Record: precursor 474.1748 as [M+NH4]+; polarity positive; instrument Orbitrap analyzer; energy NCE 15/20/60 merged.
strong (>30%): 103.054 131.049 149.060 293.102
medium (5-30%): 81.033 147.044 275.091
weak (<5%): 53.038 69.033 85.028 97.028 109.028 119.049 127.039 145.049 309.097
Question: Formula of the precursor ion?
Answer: C24H28NO9+
Question: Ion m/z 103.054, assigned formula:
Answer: C8H7+
Question: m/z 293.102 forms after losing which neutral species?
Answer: C9H11NO3
Question: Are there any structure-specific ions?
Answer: 147.044 = coumaroyl acylium
Question: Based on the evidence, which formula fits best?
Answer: C24H24O9
Question: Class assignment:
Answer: Phenylpropanoids and polyketides > Cinnamic acids and derivatives > Cinnamic acid esters
Question: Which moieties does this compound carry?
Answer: ester, phenol, alcohol, glycoside, benzene ring
Question: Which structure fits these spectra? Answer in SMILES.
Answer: O=C(C=Cc1ccc(O)cc1)OCC1OC(OC(=O)C=Cc2ccccc2)C(O)C(O)C1O
